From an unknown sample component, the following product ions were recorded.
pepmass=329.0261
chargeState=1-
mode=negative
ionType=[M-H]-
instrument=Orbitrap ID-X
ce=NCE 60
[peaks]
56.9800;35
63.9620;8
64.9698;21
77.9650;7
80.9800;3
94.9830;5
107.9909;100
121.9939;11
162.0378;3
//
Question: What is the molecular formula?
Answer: C12H14N2O5S2
Question: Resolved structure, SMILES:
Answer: COC1(C(=O)O)CCN(S(=O)(=O)c2ccc(C#N)s2)CC1
